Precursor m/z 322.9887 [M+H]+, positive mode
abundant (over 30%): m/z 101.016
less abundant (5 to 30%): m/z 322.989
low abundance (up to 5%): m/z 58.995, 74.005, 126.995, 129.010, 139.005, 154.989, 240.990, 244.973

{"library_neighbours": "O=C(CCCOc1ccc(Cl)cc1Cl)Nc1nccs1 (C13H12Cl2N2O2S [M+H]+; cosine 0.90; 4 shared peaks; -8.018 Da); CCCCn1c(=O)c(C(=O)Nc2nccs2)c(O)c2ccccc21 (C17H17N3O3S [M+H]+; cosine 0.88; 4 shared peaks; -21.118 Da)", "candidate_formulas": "C13H7ClN2O4S (-0.3 ppm), C12H4F5O3P (-1.2 ppm), C13H4ClF5O2 (-1.8 ppm), C8H8Cl2N6O2S (+2.4 ppm); 44 CHNOPSFCl formulas within 5 ppm", "formula": "C13H7ClN2O4S", "groups": "amide; benzene ring; thiazole; aryl chloride", "smiles": "O=C(Nc1nccs1)c1c(O)c2cc(Cl)ccc2oc1=O", "instrument": "Orbitrap ID-X", "collision_energy": "merged NCE 20/30/60"}
